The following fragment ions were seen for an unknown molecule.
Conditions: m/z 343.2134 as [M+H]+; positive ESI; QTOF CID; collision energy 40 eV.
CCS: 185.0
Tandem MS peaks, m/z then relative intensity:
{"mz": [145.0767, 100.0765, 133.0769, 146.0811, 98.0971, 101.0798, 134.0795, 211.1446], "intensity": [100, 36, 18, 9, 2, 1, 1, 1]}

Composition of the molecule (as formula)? C19H26N4O2
SMILES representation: Cc1nc2ccccn2c1CN1CCCCC1C(=O)N1CCOCC1
